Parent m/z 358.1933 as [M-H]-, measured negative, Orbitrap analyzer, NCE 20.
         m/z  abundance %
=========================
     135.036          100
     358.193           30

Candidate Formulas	C20H26FN3O2 (-0.9 ppm), C11H28F2N7O2P (-1.2 ppm), C23H25N3O (+2.3 ppm), C13H26FN9S (-2.8 ppm); 19 CHNOPSFCl formulas within 5 ppm
Formula	C20H26FN3O2
Precursor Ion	C20H25FN3O2-
Smiles	COC1CCCC1CNC(=O)C1CCN(c2ccc(C#N)cc2F)CC1
